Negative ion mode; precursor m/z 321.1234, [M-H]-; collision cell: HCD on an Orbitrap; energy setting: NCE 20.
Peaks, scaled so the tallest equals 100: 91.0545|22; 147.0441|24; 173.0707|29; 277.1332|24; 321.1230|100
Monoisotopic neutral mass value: 322.1317. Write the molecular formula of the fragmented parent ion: C19H17N2O3-. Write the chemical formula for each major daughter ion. 277.1332 C18H17N2O-, 173.0707 C10H9N2O-, 147.0441 C9H7O2-. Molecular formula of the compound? C19H18N2O3. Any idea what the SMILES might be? Cn1ccc2cc(C(=O)NC(Cc3ccccc3)C(=O)O)ccc21. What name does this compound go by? EiM08-36796.
